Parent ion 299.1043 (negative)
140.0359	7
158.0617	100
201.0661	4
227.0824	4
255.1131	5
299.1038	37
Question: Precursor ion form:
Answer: [M-H]-
Question: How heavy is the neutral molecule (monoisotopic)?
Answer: 300.1110
Question: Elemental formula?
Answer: C16H16N2O4
Question: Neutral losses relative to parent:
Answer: CO2 (carbon dioxide) to 255.1131
Question: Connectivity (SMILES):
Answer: c1(C(=O)NC2CC(C(=O)O)C2)[nH]c(=O)c2ccccc2c1C
Question: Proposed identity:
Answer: (1r,3r)-3-(4-methyl-1-oxo-1,2-dihydroisoquinoline-3-amido)cyclobutane-1-carboxylic acid
Question: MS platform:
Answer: Bruker timsTOF Pro 2
Question: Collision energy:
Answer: 20/40/60 eV combined
Question: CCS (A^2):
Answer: 174.3
